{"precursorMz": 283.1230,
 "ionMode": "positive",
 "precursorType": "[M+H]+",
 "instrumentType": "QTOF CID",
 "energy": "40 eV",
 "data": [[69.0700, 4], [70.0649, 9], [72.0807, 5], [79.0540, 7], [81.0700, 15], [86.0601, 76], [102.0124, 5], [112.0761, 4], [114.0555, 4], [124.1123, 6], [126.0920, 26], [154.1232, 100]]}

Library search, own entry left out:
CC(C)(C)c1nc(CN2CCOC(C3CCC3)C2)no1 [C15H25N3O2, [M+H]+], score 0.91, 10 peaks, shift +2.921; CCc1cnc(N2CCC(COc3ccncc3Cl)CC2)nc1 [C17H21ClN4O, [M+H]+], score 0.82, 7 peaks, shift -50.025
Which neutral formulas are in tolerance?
C13H24Cl2O2 (+1.4 ppm), C9H19FN4O3S (-1.7 ppm), C12H18N4O2S (+2.4 ppm), C10H20FN2O4P (+4.4 ppm), C9H17ClF2N6 (-5.0 ppm); 25 CHNOPSFCl formulas within 10 ppm
Based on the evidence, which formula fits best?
C12H18N4O2S
Ion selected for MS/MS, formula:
C12H19N4O2S+
Best-matching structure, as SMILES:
N(C(=O)CN1CCOC(C2CCC2)C1)c1nncs1
